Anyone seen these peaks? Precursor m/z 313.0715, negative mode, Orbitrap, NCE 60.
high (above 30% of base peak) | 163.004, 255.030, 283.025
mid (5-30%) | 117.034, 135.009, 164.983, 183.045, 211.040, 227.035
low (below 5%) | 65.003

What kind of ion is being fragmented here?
[M-H]-
What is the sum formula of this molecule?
C17H14O6
Predicted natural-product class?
Shikimates and Phenylpropanoids; Flavonoids
Identify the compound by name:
Pectolinarigenin
What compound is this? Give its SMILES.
COc1ccc(-c2cc(=O)c3c(O)c(OC)c(O)cc3o2)cc1
Where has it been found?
Cirsium japonicum, Millingtonia hortensis, Schkuhria pinnata and others
